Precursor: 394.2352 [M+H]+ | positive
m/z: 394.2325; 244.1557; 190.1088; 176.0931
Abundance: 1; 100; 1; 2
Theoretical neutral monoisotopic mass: 393.2277. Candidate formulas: C21H27N7O (+0.5 ppm), C19H36ClNO5 (-0.7 ppm), C21H35N3S2 (+1.7 ppm), C20H32ClN5O (-4.1 ppm), C13H31F4N7S (-4.7 ppm); 24 CHNOPSFCl formulas within 5 ppm. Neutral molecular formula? C21H27N7O. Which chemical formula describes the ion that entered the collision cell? C21H28N7O+. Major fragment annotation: 244.1557 C13H18N5+. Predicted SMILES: Cc1nc(N2CCC(COc3cc(C4CCC4)ncn3)CC2)c2cnn(C)c2n1. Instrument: Orbitrap ID-X. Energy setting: 30% (normalized).
